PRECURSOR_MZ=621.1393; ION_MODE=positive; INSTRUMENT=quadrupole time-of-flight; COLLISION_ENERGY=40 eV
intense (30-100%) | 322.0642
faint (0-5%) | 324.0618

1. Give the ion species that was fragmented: [2M+Na]+
2. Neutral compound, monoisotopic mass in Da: 299.0747
3. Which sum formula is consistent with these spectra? C14H18ClNO2S
4. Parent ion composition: C28H36Cl2N2NaO4S2+
